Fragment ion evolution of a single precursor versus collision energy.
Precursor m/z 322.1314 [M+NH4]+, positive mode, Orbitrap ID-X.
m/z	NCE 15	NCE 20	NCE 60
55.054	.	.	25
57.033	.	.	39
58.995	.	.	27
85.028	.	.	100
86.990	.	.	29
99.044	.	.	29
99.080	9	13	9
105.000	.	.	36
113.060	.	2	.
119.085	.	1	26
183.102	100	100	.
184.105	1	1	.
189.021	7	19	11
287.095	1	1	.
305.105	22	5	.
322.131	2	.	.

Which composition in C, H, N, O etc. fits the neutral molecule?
C13H20O6S
What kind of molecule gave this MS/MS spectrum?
Fatty acids and conjugates
Annotation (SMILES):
C(O)(CSC1CCC(=O)OC(C)CCC(=O)C1)C(=O)O
